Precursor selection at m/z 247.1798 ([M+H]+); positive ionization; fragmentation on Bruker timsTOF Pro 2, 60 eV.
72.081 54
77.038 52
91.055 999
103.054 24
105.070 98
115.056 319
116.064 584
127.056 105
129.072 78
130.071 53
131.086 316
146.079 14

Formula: C15H22N2O. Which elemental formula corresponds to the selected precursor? C15H23N2O+. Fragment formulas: 131.086 C10H11+, 127.056 C10H7+, 116.064 C9H8+, 115.056 C9H7+, 91.055 C7H7+. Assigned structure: c1cc2c(cc1C)C(NCC(C)(C)C(N)=O)CC2.
